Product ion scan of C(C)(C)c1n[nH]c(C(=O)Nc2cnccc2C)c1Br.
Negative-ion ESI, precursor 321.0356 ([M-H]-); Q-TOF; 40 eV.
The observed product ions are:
78.918 100
107.061 3
117.930 48
133.041 2
186.987 16
